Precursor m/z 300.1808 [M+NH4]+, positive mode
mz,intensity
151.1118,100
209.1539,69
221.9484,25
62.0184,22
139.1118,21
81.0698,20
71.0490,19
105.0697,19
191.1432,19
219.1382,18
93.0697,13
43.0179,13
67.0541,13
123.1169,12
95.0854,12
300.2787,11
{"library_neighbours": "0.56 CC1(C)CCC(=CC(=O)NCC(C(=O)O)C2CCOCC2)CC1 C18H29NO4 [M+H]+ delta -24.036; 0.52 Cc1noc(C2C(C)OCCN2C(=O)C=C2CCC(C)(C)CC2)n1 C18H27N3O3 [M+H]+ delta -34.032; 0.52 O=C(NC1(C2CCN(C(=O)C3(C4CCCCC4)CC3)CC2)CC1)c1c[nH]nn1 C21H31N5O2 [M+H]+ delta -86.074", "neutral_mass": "282.1467", "candidate_formulas": "C15H22O5 (+0.9 ppm), C9H15FN10 (+1.6 ppm), C8H20ClFN8 (-4.9 ppm); 11 CHNOPSFCl formulas within 5 ppm", "formula": "C15H22O5", "class": "Terpene lactones", "groups": "lactone", "smiles": "CC1CCC2C(C)C(=O)OC3OC4(C)CCC1C32OO4", "name": "artemisinin", "main_family": "Asteraceae", "instrument": "Orbitrap ID-X, MSn scans merged into one pseudo-MS2", "collision_energy": "merged NCE 15/20/40/60"}
